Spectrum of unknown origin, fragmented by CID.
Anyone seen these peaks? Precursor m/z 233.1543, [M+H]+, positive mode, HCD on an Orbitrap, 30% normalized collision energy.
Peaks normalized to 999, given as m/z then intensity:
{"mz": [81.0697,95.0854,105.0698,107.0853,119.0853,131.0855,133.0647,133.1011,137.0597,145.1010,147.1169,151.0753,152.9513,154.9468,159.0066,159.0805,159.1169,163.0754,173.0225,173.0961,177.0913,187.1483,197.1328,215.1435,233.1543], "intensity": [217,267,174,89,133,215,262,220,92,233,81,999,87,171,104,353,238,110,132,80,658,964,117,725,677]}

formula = C15H20O2
smiles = C=C1CCCC2(C)CC3OC(=O)C(C)=C3CC12
name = Atractylenolide II
main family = Asteraceae
